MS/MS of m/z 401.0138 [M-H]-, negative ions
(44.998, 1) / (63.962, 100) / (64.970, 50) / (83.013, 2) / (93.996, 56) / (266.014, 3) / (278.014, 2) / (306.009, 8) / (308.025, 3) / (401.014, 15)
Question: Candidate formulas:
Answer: C16H16Cl2N2O4S (+0.7 ppm), C24H12Cl2O2 (-0.9 ppm), C11H19Cl2F3N2O2S2 (-1.6 ppm), C14H18Cl2FO6P (+2.2 ppm), C20H4F2N4O4 (+2.5 ppm); 131 CHNOPSFCl formulas within 5 ppm
Question: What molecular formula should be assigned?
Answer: C16H16Cl2N2O4S
Question: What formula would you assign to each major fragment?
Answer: 306.009 C15H10Cl2NO2-; 93.996 CH4NO2S-; 64.970 HO2S-; 63.962 O2S-
Question: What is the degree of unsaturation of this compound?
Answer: 9
Question: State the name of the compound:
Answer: 4-(5,7-dichloro-1,2,3,4-tetrahydroisoquinoline-2-carbonyl)-N,5-dimethylfuran-2-sulfonamide
Question: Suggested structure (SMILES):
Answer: CNS(=O)(=O)c1cc(C(=O)N2CCc3c(Cl)cc(Cl)cc3C2)c(C)o1
Question: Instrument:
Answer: Orbitrap ID-X, MSn scans merged into one pseudo-MS2
Question: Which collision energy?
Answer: stepped or merged NCE 20/30/40/60
